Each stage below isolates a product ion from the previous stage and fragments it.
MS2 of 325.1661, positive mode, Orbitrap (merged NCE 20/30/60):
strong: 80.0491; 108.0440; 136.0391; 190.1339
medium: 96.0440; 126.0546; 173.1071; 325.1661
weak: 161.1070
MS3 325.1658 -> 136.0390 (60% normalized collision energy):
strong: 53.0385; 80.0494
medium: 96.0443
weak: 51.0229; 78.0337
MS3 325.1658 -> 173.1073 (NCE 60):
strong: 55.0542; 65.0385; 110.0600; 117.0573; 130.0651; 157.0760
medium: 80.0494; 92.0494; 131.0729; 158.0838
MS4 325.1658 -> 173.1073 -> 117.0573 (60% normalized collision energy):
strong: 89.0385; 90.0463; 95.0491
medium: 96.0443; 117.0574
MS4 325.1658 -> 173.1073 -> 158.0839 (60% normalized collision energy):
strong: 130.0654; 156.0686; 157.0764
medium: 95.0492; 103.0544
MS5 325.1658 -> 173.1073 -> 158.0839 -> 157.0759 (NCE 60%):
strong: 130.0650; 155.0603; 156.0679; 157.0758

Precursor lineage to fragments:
C18H21N4O2+ -(C11H15N3)-> C7H6NO2+
C18H21N4O2+ -(C7H8N2O2)-> C11H13N2+ -(C3H6N)-> C8H7N+
C18H21N4O2+ -(C7H8N2O2)-> C11H13N2+ -(CH3)-> C10H10N2+ -(H)-> C10H9N2+
Question: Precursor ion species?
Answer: [M+H]+
Question: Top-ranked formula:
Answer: C18H20N4O2
Question: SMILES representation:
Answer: C1CCC2CN(C(=O)Cn3ccccc3=O)Cc3ncccc3N12
